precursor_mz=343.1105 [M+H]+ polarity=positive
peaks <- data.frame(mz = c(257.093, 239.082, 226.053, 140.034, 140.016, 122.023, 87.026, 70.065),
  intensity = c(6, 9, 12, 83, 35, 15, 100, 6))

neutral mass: 342.1038
formula: C18H18N2O3S
smiles: CC(=O)c1cccc(NC(=O)c2cccnc2OC2CCSC2)c1
instrument: Orbitrap ID-X
collision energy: 30% (normalized)
